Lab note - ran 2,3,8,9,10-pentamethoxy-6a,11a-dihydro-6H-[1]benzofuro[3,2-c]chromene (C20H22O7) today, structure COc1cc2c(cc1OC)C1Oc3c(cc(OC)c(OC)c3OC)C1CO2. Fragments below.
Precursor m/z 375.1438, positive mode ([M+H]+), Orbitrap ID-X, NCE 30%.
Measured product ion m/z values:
197.081 999 <C10H13O4+>
167.070 289 <C9H11O3+>
191.071 50 <C11H11O3+>
237.076 41 <C12H13O5+>
221.081 37 <C12H13O4+>
169.086 36 <C9H13O3+>
347.112 33 <C18H19O7+>
182.058 25 <C9H10O4+>
